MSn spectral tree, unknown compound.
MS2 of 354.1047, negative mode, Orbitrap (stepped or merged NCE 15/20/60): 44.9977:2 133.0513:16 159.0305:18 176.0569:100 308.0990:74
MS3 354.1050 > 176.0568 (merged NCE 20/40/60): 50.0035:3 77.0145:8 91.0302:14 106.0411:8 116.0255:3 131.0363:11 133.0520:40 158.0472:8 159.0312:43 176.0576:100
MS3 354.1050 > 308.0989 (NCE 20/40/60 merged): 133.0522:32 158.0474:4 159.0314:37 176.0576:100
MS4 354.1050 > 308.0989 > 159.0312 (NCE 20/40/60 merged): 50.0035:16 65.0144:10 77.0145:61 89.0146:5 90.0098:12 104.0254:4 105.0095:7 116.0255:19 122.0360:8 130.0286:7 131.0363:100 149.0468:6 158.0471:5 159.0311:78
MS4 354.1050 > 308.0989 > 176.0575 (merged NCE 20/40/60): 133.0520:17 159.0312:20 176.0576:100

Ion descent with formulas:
C13H16N5O7- -(CH2O2)-> C12H14N5O5- -(C5H11NO4)-> C7H3N4O-
C13H16N5O7- -(CH2O2)-> C12H14N5O5- -(C5H8O4)-> C7H6N5O-
Adduct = [M+HCOO]-
Formula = C12H15N5O5
Np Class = Carbohydrates > Nucleosides
Smiles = NC(=O)c1cn(C2OC(CO)C(O)C2O)c2ncnc(N)c12
Name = sangivamycin
